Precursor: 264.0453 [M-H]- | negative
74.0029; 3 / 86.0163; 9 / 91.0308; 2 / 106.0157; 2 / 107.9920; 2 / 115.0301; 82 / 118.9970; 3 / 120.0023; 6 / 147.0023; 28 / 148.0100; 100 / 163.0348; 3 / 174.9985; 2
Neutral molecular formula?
C11H11N3O3S
Annotate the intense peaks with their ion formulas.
148.0100 C7H4N2S-, 147.0023 C7H3N2S-
Output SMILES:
Cn1cc(C(=O)NCC(=O)O)c(-c2cccs2)n1
Which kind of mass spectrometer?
Bruker timsTOF Pro 2
Which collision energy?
60 eV
Collision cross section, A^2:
169.3
